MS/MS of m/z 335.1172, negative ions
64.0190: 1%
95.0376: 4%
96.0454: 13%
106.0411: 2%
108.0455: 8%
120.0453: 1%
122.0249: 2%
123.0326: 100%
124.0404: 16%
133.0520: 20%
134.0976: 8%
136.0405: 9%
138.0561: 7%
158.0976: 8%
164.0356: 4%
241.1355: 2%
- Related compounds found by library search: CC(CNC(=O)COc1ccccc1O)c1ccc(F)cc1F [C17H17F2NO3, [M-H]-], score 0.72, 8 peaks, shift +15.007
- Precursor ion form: [M+Cl]-
- Formula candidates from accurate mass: C17H20N2O3 (+1.4 ppm), C11H26Cl2N4O (-1.9 ppm), C9H24N4O5S (+3.5 ppm), C14H27ClF2S (-4.0 ppm), C16H25ClO3 (-4.7 ppm); 17 CHNOPSFCl formulas within 5 ppm
- Best-fit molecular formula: C17H20N2O3
- Which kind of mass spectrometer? Orbitrap ID-X
- Which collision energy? 60% (normalized)
